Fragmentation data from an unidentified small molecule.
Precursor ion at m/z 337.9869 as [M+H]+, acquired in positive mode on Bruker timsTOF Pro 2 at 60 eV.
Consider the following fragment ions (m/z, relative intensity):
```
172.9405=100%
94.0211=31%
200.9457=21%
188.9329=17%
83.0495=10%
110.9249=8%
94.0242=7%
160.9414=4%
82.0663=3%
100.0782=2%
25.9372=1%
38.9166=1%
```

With [M+H]+ as the ion type, we get M = 337.9869 - 1.0073 = 336.9796.
Elemental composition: C11H13BrFNO3S, +3.8 ppm, RDBE 5.
MS2 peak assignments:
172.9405 C6H3BrF+, loss of C5H11NO3S
94.0211 C6H3F+, loss of C5H11BrNO3S
83.0495 C5H7O+, loss of C6H7BrFNO2S
82.0663 C5H8N+, loss of C6H6BrFO3S
Parts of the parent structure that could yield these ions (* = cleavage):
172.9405 *c1ccc(F)cc1Br
94.0211 *c1ccc(F)cc1*
83.0495 *CCC(O)CC*
82.0663 *C1CCN(*)CC1
Solution: 1-(2-bromo-4-fluorobenzenesulfonyl)piperidin-4-ol (C11H13BrFNO3S), SMILES C1(O)CCN(S(=O)(=O)c2ccc(F)cc2Br)CC1.
